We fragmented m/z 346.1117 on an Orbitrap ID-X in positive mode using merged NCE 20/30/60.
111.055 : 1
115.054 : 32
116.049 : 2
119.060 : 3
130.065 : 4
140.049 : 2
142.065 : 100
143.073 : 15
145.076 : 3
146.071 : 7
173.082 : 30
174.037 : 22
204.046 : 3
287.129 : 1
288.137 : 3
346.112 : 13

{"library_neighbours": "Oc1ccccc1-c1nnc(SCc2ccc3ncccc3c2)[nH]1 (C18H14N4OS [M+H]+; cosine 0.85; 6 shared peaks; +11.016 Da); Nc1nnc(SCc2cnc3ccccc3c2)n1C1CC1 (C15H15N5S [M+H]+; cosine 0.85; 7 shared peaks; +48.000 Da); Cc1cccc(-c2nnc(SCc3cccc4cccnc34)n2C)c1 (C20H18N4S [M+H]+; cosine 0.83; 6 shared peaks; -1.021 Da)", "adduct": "[M+H]+", "candidate_formulas": "C17H17FN3O2P (+0.5 ppm), C11H19N7O2S2 (+0.7 ppm), C19H15N5S (-1.1 ppm), C10H23N3O6S2 (+4.6 ppm), C13H26Cl2NO3P (+4.9 ppm); 37 CHNOPSFCl formulas within 5 ppm", "formula": "C19H15N5S", "fragments": "174.037 C10H8NS+; 173.082 C9H9N4+; 143.073 C10H9N+; 142.065 C10H8N+; 130.065 C9H8N+", "groups": "thioether, benzene ring, pyridine, imidazole", "smiles": "Cn1c2ccccc2n2c(SCc3cnc4ccccc4c3)nnc12"}
